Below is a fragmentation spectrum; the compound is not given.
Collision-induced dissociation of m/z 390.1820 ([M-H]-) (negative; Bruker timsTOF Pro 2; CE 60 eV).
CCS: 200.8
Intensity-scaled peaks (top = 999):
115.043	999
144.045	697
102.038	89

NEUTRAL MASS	391.1896
FRAGMENTS	144.045 C9H6NO-; 115.043 C8H5N-
FORMULA	C23H25N3O3
RDBE	13
SMILES	O=C(NCc1ccccc1CN1CCC(O)CC1)c1ccc(-c2cnco2)cc1
